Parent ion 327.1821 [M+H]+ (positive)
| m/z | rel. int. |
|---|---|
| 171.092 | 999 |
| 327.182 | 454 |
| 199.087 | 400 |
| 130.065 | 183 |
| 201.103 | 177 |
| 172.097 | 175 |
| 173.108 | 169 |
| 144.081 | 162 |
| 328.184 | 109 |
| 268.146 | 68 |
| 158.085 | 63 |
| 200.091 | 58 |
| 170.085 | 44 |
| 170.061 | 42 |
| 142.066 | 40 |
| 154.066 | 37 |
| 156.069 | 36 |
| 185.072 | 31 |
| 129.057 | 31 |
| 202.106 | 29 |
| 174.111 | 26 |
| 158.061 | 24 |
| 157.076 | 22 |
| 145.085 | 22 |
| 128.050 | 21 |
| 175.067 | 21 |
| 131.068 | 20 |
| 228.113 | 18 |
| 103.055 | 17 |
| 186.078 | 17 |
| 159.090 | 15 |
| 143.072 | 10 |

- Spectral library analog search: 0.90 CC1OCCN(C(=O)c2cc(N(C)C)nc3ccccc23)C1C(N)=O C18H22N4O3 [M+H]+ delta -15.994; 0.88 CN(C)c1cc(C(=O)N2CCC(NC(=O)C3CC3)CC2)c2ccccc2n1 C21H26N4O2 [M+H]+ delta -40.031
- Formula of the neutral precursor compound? C18H22N4O2
- Major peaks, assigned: 268.146 C16H18N3O+; 201.103 C12H13N2O+; 199.087 C12H11N2O+; 173.108 C11H13N2+; 171.092 C11H11N2+; 170.085 C11H10N2+; 158.085 C10H10N2+; 130.065 C9H8N+
- Degrees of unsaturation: 10
- Inferred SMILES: C1C(C(N)=O)C(C)CN1C(=O)c1cc(N(C)C)nc2ccccc12
- Which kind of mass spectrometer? Bruker timsTOF Pro 2
- Energy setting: 40 eV
- CCS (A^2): 179.3
